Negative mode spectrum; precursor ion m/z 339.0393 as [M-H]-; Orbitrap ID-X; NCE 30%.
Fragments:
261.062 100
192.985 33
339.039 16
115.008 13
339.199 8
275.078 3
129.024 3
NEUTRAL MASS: 340.0475
CANDIDATE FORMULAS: C11H7F3N8S (-0.2 ppm), C10H10Cl2N10 (-0.4 ppm), C11H16O10S (+0.5 ppm), C10H14F2N4O3S2 (-2.8 ppm); 67 CHNOPSFCl formulas within 5 ppm
FORMULA: C10H14F2N4O3S2
FRAGMENTS: 261.062 C9H11F2N4OS-, 192.985 C3H5N4O2S2-, 115.008 C2H3N4S-
SMILES: CS(=O)(=O)Nc1nnc(NC(=O)C2CCCC(F)(F)C2)s1
NAME: 3,3-difluoro-N-(5-methanesulfonamido-1,3,4-thiadiazol-2-yl)cyclohexane-1-carboxamide
